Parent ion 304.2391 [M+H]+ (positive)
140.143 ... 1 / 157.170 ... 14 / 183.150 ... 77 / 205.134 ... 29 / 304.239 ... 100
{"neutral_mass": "303.2311", "formula": "C18H29N3O", "rdbe": "6", "smiles": "Cc1cccc(CNC(=O)NCCCN2CCCC(C)C2)c1", "instrument": "Bruker timsTOF Pro 2", "collision_energy": "20 eV", "ccs": "174.9"}
